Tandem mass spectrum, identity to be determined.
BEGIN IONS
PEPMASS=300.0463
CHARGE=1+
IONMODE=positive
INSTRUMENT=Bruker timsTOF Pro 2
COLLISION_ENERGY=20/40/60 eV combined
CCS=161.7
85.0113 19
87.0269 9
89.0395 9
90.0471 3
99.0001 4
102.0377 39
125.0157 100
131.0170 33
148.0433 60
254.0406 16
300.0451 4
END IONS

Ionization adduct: [M+H]+. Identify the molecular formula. C13H14ClNO3S. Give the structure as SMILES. Clc1cccc(CC(=O)NC2(C(=O)O)CCSC2)c1.
